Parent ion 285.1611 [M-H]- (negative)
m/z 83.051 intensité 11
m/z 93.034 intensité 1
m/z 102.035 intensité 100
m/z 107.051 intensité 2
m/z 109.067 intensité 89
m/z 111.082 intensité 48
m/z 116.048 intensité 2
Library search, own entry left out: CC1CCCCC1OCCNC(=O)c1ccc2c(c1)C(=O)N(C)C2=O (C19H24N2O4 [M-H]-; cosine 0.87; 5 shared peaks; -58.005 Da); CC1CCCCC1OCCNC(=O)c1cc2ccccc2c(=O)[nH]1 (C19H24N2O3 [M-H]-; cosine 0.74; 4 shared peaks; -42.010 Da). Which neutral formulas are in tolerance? C17H22N2O2 (+0.9 ppm), C12H25F3N2S (-2.4 ppm), C14H26ClF3 (+3.0 ppm), C12H23ClN6 (+3.9 ppm), C11H24F2N2O4 (-7.1 ppm); 16 CHNOPSFCl formulas within 10 ppm. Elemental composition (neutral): C17H22N2O2. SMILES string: CC1CCCCC1OCCNC(=O)c1ccc(C#N)cc1. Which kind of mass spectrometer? Bruker timsTOF Pro 2. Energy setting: 60 eV. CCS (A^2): 176.2.
